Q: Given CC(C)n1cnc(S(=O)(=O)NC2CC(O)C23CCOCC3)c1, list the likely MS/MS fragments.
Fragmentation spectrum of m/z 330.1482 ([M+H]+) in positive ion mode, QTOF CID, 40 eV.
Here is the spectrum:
mz,intensity,formula
70.066,50,C4H8N+
77.040,69,C6H5+
81.071,61,C6H9+
93.070,81,C7H9+
95.085,62,C7H11+
97.065,41,C6H9O+
130.992,419,C3H3N2O2S+
139.099,93,C8H13NO+
148.020,158,
157.042,42,C6H9N2OS+
173.038,999,
190.067,80,
CCS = 176.0
